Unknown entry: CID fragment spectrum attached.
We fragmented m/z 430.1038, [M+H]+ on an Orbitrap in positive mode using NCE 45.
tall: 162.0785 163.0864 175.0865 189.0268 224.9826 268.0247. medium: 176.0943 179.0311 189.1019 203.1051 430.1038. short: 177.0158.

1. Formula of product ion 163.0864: C9H11N2O+
2. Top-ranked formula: C18H18F3N3O4S
3. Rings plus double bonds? 10
4. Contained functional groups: sulfonamide, benzene ring, furan, pyrazole, trifluoromethyl
5. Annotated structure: Cc1nn(CCNS(=O)(=O)c2ccc(OC(F)(F)F)cc2)c(C)c1-c1ccco1
